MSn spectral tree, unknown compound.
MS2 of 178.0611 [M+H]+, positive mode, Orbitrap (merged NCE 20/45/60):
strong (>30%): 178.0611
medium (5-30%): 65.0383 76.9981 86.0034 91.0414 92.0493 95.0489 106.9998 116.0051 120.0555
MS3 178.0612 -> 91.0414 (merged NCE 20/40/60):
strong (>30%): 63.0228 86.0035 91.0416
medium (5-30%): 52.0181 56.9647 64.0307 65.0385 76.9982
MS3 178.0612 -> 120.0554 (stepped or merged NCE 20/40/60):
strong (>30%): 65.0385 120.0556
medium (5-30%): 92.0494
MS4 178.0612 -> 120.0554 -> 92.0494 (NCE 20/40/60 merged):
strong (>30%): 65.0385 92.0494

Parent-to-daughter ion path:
C8H8N3O2+ -(C2H2O2)-> C6H6N3+ -(N2)-> C6H6N+
Deduce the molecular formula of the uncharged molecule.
C8H7N3O2
What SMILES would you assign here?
O=C(O)Cn1nnc2ccccc21
